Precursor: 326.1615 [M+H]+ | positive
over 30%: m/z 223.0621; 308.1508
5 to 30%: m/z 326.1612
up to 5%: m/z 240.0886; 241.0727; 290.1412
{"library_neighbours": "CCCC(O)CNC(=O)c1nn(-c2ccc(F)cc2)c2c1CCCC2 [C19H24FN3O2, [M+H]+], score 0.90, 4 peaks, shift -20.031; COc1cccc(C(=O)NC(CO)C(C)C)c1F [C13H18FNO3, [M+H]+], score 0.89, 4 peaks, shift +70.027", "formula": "C17H19N5O2", "fragments": "308.1508 C17H18N5O+; 240.0886 C12H10N5O+; 223.0621 C12H7N4O+", "smiles": "c1nn2c(-c3cccnc3)ccnc2c1C(=O)NCC(C)(O)CC", "instrument": "Bruker timsTOF Pro 2", "collision_energy": "20 eV", "ccs": "180.0"}
